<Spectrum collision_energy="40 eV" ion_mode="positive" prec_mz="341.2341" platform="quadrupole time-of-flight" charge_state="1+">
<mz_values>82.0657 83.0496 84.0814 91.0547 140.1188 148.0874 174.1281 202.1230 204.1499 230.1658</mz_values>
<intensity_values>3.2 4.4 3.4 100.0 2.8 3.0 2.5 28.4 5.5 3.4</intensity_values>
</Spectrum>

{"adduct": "[M+H]+", "formula": "C20H28N4O", "groups": "amide; tertiary amine; benzene ring; pyrrolidine; pyrazole", "smiles": "CC(C)c1nn(C)cc1NC(=O)C1CN(Cc2ccccc2)CC1C", "name": "(3S,4S)-1-benzyl-4-methyl-N-[1-methyl-3-(propan-2-yl)-1H-pyrazol-4-yl]pyrrolidine-3-carboxamide"}
